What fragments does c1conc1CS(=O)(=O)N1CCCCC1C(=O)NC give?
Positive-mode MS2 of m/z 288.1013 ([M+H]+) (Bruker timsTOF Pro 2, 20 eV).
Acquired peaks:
83.073;69 "C5H9N+"
84.081;326 "C5H10N+"
96.081;62 "C6H10N+"
143.119;999 "C7H15N2O+"
165.103;338
229.065;663 "C9H13N2O3S+"
231.063;50
288.103;141 "C11H18N3O4S+"
Ion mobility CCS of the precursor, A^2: 156.7
